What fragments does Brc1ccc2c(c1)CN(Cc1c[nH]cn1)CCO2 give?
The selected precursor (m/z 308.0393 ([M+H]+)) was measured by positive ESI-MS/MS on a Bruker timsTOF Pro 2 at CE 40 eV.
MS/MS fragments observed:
81.0452 (100, C4H5N2+), 132.0574 (10, C7H6N3+), 149.0839 (11, C9H11NO+), 184.9603 (6, C7H6BrO+), 210.9752 (2, C9H8BrO+), 228.0022 (17, C9H11BrNO+)
